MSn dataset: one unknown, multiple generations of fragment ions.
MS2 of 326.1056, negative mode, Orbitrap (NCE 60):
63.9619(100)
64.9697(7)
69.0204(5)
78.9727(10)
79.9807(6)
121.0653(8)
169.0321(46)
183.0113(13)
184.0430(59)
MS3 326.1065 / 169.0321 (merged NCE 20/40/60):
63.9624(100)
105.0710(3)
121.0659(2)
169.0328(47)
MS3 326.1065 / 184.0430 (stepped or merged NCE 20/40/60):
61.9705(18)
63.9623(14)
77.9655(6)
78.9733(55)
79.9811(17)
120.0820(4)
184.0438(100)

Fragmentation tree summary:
C15H20NO5S-, minus C7H11NO3 gives C8H9O2S-
C15H20NO5S-, minus C7H10O3 gives C8H10NO2S-
ADDUCT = [M-H]-
FORMULA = C15H21NO5S
SMILES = CCc1ccccc1S(=O)(=O)NC(CC1CCOC1)C(=O)O
